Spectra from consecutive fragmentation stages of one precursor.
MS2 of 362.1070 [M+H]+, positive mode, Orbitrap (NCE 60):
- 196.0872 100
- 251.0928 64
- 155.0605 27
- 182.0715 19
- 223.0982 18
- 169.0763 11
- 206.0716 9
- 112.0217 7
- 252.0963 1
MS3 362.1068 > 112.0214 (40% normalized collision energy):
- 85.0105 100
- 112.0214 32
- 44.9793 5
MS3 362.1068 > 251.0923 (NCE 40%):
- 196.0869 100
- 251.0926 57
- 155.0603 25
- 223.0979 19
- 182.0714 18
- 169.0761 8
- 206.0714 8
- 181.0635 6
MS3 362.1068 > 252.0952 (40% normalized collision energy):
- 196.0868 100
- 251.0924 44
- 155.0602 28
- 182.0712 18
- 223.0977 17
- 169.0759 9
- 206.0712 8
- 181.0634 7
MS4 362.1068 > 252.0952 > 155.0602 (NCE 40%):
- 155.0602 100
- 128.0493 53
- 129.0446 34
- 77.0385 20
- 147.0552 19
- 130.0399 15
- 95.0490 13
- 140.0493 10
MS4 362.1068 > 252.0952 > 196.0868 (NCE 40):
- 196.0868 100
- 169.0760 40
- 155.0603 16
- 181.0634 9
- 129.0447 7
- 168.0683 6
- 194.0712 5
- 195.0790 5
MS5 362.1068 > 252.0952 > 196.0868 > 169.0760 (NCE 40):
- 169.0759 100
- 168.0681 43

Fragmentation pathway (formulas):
C19H16N5OS+ -(C14H10N4O)-> C5H6NS+
C19H16N5OS+ -(C5H5NS)-> C14H11N4O+
Formula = C19H15N5OS
Smiles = c1cccc(-n2nc(C)c3cc4c(nc32)NC(c2cccs2)NC4=O)c1
